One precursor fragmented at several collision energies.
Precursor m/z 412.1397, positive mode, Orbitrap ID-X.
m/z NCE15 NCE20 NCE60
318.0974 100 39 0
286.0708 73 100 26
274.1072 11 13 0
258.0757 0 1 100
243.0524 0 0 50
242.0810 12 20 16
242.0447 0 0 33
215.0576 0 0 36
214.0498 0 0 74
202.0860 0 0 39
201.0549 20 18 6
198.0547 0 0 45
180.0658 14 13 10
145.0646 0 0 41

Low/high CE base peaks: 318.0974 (C16H16NO6+) / 258.0757 (C14H12NO4+).
Which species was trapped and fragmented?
[M+H]+
Assigned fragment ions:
318.0974 C16H16NO6+, 286.0708 C15H12NO5+, 274.1072 C15H16NO4+, 258.0757 C14H12NO4+, 243.0524 C13H9NO4+, 242.0810 C14H12NO3+, 242.0447 C13H8NO4+, 215.0576 C12H9NO3+
Top-ranked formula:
C22H21NO7
Which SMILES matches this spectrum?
COC(=O)c1cc(OC)c(OC)cc1NC(=O)c1ccoc1COc1ccccc1
